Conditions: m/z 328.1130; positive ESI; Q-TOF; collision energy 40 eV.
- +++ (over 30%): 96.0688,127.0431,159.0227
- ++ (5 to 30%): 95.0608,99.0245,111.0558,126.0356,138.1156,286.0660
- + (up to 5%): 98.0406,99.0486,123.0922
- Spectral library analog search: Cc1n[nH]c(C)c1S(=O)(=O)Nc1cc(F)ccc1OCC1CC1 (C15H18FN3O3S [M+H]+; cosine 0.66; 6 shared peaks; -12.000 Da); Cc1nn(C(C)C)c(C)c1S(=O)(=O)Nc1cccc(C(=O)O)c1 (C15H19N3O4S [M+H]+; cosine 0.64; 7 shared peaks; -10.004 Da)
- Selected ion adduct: [M+H]+
- Formula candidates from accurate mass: C14H18FN3O3S (+1.3 ppm), C19H15F2NO2 (-4.2 ppm), C10H18FN3O8 (-6.3 ppm); 56 CHNOPSFCl formulas within 10 ppm
- Formula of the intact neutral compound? C14H18FN3O3S
- Rings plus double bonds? 7
- Proposed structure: Cc1nn(C(C)C)c(C)c1S(=O)(=O)Nc1cc(O)ccc1F
